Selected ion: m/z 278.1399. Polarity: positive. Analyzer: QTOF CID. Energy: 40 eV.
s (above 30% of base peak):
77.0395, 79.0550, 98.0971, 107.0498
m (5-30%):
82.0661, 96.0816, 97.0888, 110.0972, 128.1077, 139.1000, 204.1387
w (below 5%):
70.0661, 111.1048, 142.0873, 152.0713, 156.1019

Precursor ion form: [M+H]+
Identify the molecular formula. C15H19NO4
Characteristic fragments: 77.0395 = phenyl
Report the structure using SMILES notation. CC1CCCN(C(=O)COc2ccccc2)C1C(=O)O
